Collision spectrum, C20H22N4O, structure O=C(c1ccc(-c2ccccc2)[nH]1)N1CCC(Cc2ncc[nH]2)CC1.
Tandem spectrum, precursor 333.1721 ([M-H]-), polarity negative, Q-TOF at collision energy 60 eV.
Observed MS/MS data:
80.039 208 = C4H4N2-
81.047 49 = C4H5N2-
106.055 121 = C6H6N2-
142.067 201 = C10H8N-
162.104 103 = C9H12N3-
164.119 999 = C9H14N3-
